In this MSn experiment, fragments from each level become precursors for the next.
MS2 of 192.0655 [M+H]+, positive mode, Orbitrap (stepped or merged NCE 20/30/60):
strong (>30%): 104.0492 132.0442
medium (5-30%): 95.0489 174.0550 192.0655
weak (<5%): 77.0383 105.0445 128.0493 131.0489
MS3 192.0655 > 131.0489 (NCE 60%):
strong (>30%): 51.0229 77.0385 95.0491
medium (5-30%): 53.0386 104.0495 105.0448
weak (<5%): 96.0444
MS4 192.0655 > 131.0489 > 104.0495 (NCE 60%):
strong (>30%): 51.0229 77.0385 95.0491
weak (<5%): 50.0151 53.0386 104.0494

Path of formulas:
C10H10NO3+ -(CH3NO2)-> C9H7O+
Formula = C10H9NO3
Smiles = O=C(O)CC1NC(=O)c2ccccc21
